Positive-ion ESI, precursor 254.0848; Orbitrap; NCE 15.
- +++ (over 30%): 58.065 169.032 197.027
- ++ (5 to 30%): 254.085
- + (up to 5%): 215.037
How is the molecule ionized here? [M+H]+
Formula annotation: C12H15NO3S
Top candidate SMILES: CS(=O)(=O)c1ccccc1CC(=O)NC1CC1
